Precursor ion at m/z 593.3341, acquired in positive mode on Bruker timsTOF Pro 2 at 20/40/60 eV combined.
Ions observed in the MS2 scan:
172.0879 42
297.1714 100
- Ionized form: [2M+H]+
- State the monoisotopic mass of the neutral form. 296.1637
- Determine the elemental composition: C17H20N4O
- MS2 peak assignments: 297.1714 C17H21N4O+, 172.0879 C10H10N3+
- Annotated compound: N-{[3-(5-methyl-1H-1,2,4-triazol-3-yl)phenyl]methyl}-[1,1'-bi(cyclopropane)]-2-carboxamide
- SMILES: Cc1nc(-c2cccc(CNC(=O)C3CC3C3CC3)c2)n[nH]1
